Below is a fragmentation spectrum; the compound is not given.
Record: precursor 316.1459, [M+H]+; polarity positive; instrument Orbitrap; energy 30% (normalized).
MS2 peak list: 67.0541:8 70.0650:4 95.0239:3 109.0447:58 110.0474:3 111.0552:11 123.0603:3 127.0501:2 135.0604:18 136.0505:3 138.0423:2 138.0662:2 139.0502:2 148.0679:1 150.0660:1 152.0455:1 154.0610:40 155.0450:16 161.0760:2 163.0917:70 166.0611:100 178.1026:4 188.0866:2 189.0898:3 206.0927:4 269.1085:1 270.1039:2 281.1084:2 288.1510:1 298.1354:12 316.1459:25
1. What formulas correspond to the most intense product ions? 298.1354 C17H17FN3O+; 166.0611 C7H8N3O2+; 163.0917 C11H12F+; 154.0610 C6H8N3O2+; 135.0604 C9H8F+; 111.0552 C5H7N2O+; 109.0447 C7H6F+; 67.0541 C5H7+
2. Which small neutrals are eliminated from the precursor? H2O (water) to 298.1354
3. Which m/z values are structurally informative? 109.0447 = fluorobenzyl; 70.0650 = pyrrolinium (proline/pyrrolidine immonium)
4. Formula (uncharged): C17H18FN3O2
5. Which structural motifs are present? amide; methoxy; benzene ring; pyrrolidine; pyrimidine; aryl fluoride
6. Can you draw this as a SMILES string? C(=O)(c1ccnc(OC)n1)N1CCCC1Cc1cccc(F)c1
